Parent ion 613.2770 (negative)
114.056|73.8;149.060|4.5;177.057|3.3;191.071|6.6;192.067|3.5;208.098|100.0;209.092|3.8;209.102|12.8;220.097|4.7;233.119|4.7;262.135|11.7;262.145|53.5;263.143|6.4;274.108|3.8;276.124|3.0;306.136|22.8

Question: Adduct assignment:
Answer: [2M-H]-
Question: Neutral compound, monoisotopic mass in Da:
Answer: 307.1420
Question: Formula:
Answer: C16H21NO5
Question: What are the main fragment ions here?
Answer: 306.136 C16H20NO5-; 262.145 C15H20NO3-; 208.098 C11H14NO3-; 191.071 C11H11O3-; 114.056 C5H8NO2-
Question: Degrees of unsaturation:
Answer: 7
Question: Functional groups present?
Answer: carboxylic acid; amide; methoxy; benzene ring; pyrrolidine
Question: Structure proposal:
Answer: COc1cc(CCC(=O)N2CCC(C(=O)O)C2)cc(OC)c1
Question: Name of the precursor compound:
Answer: 1-[3-(3,5-dimethoxyphenyl)propanoyl]pyrrolidine-3-carboxylic acid
Question: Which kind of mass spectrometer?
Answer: Bruker timsTOF Pro 2
Question: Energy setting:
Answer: 60 eV
Question: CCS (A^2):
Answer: 253.8
